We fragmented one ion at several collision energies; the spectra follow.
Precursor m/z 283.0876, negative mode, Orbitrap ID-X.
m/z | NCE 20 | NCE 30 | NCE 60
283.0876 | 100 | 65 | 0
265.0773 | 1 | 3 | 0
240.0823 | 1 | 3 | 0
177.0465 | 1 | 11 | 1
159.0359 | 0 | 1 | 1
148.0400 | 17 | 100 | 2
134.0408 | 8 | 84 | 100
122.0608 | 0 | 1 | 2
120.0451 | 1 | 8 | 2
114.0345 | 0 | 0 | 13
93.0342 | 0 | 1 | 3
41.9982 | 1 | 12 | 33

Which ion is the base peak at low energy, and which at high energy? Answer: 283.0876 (C16H12FN2O2-) and 134.0408 (C8H5FN-), respectively.
Adduct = [M-H]-
Fragments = 177.0465 C9H6FN2O-; 148.0400 C8H6NO2-; 134.0408 C8H5FN-; 114.0345 C8H4N-; 41.9982 CNO-
Formula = C16H13FN2O2
Smiles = O=C(NCc1cccc(O)c1)c1cc2cc(F)ccc2[nH]1
